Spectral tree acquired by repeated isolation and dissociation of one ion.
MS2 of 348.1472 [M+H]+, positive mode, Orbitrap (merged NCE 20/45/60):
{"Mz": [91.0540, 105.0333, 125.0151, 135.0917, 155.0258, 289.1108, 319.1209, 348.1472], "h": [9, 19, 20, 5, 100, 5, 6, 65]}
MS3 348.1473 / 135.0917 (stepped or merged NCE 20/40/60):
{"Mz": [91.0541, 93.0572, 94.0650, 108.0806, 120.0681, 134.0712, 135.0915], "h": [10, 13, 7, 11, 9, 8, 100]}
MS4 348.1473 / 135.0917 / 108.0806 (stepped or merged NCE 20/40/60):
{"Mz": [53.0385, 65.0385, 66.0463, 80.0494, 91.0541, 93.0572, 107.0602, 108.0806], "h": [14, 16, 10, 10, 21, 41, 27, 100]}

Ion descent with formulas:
C18H23ClN3O2+, minus C10H12ClNO2 gives C8H11N2+, minus CHN gives C7H10N+
{"formula": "C18H22ClN3O2", "smiles": "COc1cccc(Cn2cnc3c2CCNC32CCOCC2)c1Cl"}
